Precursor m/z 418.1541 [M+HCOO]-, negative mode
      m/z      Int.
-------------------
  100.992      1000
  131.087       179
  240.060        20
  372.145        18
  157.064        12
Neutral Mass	373.1557
Formula	C20H24ClN3O2
Rdbe	10
Smiles	O=C(Cc1cccc(C2CC2)c1)NC1CC(Cn2cc(Cl)cn2)CC1O
Instrument	Bruker timsTOF Pro 2
Collision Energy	40 eV
Ccs	201.1
